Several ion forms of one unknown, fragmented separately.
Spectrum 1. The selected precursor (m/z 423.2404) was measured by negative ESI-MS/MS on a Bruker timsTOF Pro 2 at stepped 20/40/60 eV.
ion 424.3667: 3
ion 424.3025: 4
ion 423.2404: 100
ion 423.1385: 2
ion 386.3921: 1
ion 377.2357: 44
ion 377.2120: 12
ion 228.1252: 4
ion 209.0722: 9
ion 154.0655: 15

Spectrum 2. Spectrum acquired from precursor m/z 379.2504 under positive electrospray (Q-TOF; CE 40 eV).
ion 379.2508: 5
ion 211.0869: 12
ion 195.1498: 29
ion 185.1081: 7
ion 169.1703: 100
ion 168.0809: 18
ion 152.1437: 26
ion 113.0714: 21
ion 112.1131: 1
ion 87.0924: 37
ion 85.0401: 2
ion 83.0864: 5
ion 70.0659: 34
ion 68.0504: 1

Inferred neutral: 378.2422 from 423.2404 as [M+HCOO]-; 378.2431 from 379.2504 as [M+H]+
Question: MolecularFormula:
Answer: C23H30N4O
Question: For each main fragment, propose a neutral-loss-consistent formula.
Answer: from the [M+H]+ precursor, 195.1498 C11H19N2O+, 169.1703 C10H21N2+, 152.1437 C10H18N+, 87.0924 C4H11N2+, 70.0659 C4H8N+
Question: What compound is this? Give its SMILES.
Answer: O=C(NCc1cccc(-c2cccnc2)c1)NC1CCN(C2CCCCC2)C1
